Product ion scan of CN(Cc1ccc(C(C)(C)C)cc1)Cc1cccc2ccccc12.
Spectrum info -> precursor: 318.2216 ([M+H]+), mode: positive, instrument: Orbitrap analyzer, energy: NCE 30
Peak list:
mass=141.070, height=100 | mass=147.117, height=32 | mass=176.144, height=2 | mass=318.224, height=2
